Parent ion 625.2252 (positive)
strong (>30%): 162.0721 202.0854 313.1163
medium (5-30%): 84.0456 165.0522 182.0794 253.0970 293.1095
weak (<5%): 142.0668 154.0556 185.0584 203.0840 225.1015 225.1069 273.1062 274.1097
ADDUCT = [2M+H]+
NEUTRAL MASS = 312.1086
FORMULA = C15H15F3N2O2
FRAGMENTS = 313.1163 C15H16F3N2O2+; 293.1095 C15H15F2N2O2+; 84.0456 C4H6NO+
SMILES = O=C1CCC(C(=O)NC2CC2c2ccccc2C(F)(F)F)N1
INSTRUMENT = Bruker timsTOF Pro 2
COLLISION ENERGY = 40 eV
CCS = 229.8
